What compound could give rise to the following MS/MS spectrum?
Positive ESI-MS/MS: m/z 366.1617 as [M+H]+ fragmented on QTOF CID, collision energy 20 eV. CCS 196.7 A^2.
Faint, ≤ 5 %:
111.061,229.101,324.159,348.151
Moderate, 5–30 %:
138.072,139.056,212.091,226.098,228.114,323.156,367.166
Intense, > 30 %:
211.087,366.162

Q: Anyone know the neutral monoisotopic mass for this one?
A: 365.1540
Q: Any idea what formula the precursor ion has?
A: C21H21FN3O2+
Q: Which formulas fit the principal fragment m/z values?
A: 348.151 C21H19FN3O+; 139.056 C8H8FO+; 138.072 C8H9FN+; 111.061 C7H8F+
Q: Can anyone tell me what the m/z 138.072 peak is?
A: C8H9FN+
Q: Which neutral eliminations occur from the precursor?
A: H2O (water) to 348.151
Q: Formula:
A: C21H20FN3O2
Q: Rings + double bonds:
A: 13
Q: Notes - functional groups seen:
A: amide; alcohol; benzene ring; pyrazole; aryl fluoride
Q: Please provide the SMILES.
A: O=C(NCc1ccc(CO)c(F)c1)c1nn(-c2ccccc2)c2c1CCC2
